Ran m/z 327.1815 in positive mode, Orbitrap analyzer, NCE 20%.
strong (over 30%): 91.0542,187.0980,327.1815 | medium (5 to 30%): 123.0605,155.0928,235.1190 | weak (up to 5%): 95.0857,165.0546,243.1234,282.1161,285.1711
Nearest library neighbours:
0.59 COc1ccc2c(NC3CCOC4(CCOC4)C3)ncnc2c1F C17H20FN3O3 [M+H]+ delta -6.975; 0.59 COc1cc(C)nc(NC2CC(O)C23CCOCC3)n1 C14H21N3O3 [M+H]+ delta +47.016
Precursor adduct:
[M+H]+
Calculate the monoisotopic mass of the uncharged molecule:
326.1743
Formulas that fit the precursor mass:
C18H22N4O2 (-0.2 ppm), C18H30OS2 (+1.3 ppm), C12H28Cl2N6 (-3.1 ppm), C13H22F4N4O (+3.8 ppm), C15H28F2O3S (+4.6 ppm); 17 CHNOPSFCl formulas within 5 ppm
Which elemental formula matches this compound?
C18H22N4O2
Assign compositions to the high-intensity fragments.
285.1711 C16H21N4O+; 243.1234 C13H15N4O+; 187.0980 C10H11N4+; 95.0857 C7H11+; 91.0542 C7H7+
Which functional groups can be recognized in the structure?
amide, nitrile, benzene ring, imidazole
Resolved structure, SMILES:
C1COCCC1CCC(=O)Nc1nc2cc(C#N)ccc2n1CC
